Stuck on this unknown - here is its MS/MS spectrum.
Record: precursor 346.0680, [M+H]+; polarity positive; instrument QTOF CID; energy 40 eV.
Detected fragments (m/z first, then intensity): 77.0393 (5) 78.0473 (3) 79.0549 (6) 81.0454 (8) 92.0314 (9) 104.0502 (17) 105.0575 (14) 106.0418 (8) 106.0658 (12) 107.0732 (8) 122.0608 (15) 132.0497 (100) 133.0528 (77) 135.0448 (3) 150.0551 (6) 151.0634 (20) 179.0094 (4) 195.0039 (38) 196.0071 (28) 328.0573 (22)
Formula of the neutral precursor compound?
C13H13F2N3O4S
Structure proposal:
Cc1cc(NS(=O)(=O)c2cnn(CC(F)F)c2)ccc1C(=O)O
